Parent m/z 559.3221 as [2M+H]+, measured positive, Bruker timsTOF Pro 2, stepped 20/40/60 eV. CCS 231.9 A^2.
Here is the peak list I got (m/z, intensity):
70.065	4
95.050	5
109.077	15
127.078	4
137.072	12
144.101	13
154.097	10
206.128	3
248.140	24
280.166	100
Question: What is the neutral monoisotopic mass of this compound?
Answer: 279.1583
Question: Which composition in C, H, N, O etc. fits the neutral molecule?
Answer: C14H21N3O3
Question: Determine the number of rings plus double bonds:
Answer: 6
Question: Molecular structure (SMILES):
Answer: COC(=O)CC1(NC(=O)Cc2c(C)n[nH]c2C)CCC1
